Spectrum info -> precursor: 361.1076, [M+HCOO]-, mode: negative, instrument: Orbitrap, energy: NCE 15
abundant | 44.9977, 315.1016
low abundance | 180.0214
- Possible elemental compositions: C13H20N2O5S (+0.3 ppm), C16H17ClN4O (+1.0 ppm), C21H16O3 (-1.7 ppm), C8H21ClN6O3S (+3.0 ppm), C14H13FN6O2 (+3.1 ppm); 29 CHNOPSFCl formulas within 5 ppm
- Write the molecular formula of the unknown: C16H17ClN4O
- What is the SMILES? C(=O)(NC(C)c1cccc(Cl)c1)N1CCc2nccnc2C1
